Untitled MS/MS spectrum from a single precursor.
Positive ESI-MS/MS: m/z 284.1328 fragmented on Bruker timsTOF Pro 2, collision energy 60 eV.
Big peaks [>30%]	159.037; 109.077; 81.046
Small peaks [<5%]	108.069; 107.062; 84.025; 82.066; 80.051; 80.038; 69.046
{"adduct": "[M+H]+", "formula": "C12H15F2N5O", "smiles": "n1cc[nH]c1C(CC)NC(=O)c1cc(C(F)F)n(C)n1"}
